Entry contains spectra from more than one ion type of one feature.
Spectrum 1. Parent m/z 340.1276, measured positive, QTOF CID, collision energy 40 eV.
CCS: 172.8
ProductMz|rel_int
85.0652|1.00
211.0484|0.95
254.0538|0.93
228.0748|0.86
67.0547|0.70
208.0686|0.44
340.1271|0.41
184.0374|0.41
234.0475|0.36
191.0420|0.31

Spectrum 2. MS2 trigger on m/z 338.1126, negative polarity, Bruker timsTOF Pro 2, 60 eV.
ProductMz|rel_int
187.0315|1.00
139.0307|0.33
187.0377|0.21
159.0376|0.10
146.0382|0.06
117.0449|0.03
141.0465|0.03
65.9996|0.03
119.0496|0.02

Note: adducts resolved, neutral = 339.1203 from 340.1276 as [M+H]+, 339.1199 from 338.1126 as [M-H]-.
1. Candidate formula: C16H16F3N3O2
2. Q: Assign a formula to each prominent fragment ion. from the [M+H]+ precursor, 254.0538 C11H7F3N3O+, 228.0748 C10H9F3N3+, 211.0484 C10H6F3N2+, 85.0652 C5H9O+, 67.0547 C5H7+
3. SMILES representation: O=C(Nc1cnn(-c2ccccc2)c1C(F)(F)F)C1CCCOC1
